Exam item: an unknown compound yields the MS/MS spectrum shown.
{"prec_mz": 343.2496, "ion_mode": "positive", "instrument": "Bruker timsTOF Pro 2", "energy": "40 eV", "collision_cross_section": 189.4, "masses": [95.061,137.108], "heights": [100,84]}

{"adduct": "[M+H]+", "formula": "C20H30N4O", "smiles": "Cc1nn(C(C)C)cc1CNCC1OCCN(C)C1c1ccccc1", "name": "{[3-methyl-1-(propan-2-yl)-1H-pyrazol-4-yl]methyl}({[(2S,3S)-4-methyl-3-phenylmorpholin-2-yl]methyl})amine"}
